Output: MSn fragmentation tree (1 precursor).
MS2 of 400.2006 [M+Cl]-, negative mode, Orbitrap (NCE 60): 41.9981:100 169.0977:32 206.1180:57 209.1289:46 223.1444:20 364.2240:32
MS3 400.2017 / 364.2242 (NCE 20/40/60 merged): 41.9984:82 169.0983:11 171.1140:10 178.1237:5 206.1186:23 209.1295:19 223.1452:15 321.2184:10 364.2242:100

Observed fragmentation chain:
C19H31ClN3O4-, minus ClH gives C19H30N3O4-
Formula	C19H31N3O4
Smiles	N1(CC(=O)NC(C)(CO)C2CC2)C(=O)NC2(CC(C)CC(C)(C)C2)C1=O
